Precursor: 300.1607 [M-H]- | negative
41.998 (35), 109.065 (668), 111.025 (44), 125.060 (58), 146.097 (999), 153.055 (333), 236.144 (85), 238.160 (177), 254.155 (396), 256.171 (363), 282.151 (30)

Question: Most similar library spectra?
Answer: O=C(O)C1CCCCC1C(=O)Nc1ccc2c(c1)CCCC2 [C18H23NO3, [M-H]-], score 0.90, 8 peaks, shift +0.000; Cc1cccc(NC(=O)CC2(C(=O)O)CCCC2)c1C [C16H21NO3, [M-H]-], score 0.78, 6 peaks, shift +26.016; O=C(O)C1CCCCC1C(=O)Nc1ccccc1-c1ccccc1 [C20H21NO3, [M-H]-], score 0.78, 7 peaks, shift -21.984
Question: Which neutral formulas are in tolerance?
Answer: C9H25FN5O3P (+0.2 ppm), C18H23NO3 (+0.6 ppm), C16H25F2NS (+1.3 ppm), C12H24N5O2P (+4.0 ppm); 11 CHNOPSFCl formulas within 5 ppm
Question: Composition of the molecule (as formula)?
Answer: C18H23NO3
Question: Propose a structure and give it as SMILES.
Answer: O=C(O)C1CCCCC1C(=O)Nc1cccc2c1CCCC2
Question: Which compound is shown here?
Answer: 2-(5,6,7,8-tetrahydronaphthalen-1-ylcarbamoyl)cyclohexanecarboxylic acid
Question: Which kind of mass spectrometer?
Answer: Orbitrap ID-X
Question: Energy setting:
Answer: 60% (normalized)
